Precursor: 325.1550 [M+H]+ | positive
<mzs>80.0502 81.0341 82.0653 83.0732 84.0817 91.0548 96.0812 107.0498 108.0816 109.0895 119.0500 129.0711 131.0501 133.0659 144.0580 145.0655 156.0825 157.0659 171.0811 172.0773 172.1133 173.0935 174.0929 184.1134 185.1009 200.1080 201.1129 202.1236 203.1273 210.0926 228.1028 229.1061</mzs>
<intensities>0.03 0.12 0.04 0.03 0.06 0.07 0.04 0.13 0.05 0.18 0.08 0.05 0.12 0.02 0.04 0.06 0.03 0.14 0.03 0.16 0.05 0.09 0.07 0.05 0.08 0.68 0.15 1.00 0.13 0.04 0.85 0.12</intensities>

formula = C19H20N2O3
diagnostic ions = 91.0548 = benzyl/tropylium
groups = urea, benzene ring, piperidine, furan
smiles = O=C(NCc1ccco1)N1CCCC2(C=Cc3ccccc3O2)C1
instrument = Bruker timsTOF Pro 2
collision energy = 40 eV
ccs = 169.8
